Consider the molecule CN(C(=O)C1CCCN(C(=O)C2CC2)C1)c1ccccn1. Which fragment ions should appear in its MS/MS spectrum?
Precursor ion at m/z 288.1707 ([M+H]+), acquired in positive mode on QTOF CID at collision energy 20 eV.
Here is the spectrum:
84.081	8 C5H10N+
109.076	6 C6H9N2+
112.076	14 C6H10NO+
152.108	28 C9H14NO+
180.103	100 C10H14NO2+
288.171	13 C16H22N3O2+
CCS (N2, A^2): 160.3
